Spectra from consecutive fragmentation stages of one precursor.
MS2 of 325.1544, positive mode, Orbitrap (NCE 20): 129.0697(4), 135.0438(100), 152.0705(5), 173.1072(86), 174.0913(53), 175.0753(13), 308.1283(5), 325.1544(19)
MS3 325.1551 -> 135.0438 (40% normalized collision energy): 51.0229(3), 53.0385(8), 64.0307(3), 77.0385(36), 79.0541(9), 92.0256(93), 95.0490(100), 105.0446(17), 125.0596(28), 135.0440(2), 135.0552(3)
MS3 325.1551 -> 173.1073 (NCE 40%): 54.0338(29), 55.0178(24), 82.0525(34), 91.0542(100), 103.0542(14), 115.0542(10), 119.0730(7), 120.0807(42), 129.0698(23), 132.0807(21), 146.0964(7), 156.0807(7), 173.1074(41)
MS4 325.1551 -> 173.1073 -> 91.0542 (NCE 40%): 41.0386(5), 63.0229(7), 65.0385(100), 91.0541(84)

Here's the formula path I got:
C19H21N2O3+ -(C11H14N2O)-> C8H7O2+
C19H21N2O3+ -(C8H8O3)-> C11H13N2+ -(C4H6N2)-> C7H7+
How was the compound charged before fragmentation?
[M+H]+
Molecular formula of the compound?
C19H20N2O3
State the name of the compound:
rac-3-methoxy-N-[(2R,3S)-6-oxo-2-phenylpiperidin-3-yl]benzamide
Translate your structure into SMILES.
COc1cccc(C(=O)NC2CCC(=O)NC2c2ccccc2)c1
